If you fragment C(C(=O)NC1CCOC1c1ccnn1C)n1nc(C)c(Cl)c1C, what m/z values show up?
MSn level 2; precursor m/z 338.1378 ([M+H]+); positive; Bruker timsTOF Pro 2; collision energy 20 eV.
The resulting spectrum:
133.0760 6
143.0373 33
150.1030 89
151.0871 18
160.0870 5
162.1035 4
168.1135 3
189.0432 11
190.0977 19
256.0850 69
284.1514 4
290.1171 8
302.1172 9
308.1276 11
320.1276 82
338.1382 100
Ion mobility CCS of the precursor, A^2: 180.4
